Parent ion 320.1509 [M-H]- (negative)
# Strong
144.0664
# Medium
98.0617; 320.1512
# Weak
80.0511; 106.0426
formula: C17H23NO5
smiles: CC(C)Oc1cccc(CC(=O)N2CCCC(O)(C(=O)O)C2)c1
instrument: Bruker timsTOF Pro 2
collision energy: 20/40/60 eV combined
ccs: 177.3
